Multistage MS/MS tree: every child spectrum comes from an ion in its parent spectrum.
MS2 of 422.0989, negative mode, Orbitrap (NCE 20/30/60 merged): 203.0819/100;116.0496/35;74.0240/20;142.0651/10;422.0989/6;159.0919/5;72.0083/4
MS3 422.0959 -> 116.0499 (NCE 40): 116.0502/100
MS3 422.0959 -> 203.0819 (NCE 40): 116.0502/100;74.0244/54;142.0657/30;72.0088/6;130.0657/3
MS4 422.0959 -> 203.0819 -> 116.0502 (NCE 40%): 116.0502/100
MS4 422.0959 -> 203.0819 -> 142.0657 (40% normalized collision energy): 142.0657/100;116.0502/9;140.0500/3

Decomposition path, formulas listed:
C22H17FN3O3S- -(C14H11FN2O3S)-> C8H6N-
C22H17FN3O3S- -(C11H6FNOS)-> C11H11N2O2- -(C3H5NO2)-> C8H6N-
C22H17FN3O3S- -(C11H6FNOS)-> C11H11N2O2- -(CH3NO2)-> C10H8N-
Fragmented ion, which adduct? [M-H]-. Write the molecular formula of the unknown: C22H18FN3O3S. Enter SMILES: O=C(Cc1csc(-c2ccc(F)cc2)n1)NC(Cc1c[nH]c2ccccc12)C(=O)O.
